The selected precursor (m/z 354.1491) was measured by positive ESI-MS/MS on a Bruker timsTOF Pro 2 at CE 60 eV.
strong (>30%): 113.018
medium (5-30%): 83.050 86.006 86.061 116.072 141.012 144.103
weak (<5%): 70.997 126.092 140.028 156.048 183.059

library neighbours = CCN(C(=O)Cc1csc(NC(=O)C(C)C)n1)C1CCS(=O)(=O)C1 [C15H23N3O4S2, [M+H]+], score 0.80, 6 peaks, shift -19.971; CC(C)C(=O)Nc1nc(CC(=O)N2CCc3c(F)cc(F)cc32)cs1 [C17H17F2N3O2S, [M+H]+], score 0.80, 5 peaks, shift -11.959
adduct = [M+H]+
neutral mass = 353.1409
formula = C16H23N3O4S
precursor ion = C16H24N3O4S+
fragments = 144.103 C7H14NO2+; 141.012 C5H5N2OS+; 116.072 C5H10NO2+; 113.018 C4H5N2S+; 83.050 C5H7O+
smiles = CC(C)C(=O)Nc1nc(CC(=O)N2CCOCC23CCOC3)cs1
